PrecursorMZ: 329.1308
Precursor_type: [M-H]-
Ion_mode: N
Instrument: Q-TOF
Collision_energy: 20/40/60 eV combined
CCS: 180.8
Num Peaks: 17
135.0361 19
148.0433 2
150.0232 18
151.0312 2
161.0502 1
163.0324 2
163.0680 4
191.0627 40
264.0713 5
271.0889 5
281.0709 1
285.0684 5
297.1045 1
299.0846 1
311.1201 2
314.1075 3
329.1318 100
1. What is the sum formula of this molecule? C18H19FN2O3
2. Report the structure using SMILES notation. COc1cccc(C(=O)Nc2ccc(F)cc2NC2CC2)c1OC
